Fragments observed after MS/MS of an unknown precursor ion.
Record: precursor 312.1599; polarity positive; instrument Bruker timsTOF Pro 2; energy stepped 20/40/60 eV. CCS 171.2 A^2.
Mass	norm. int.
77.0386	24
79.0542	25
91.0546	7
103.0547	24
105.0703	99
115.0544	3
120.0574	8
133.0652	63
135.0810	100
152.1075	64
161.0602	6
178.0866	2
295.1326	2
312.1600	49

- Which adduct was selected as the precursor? [M+H]+
- Composition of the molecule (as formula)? C19H21NO3
- Enter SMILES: COc1cccc(CCNC(=O)C2COc3ccccc3C2)c1
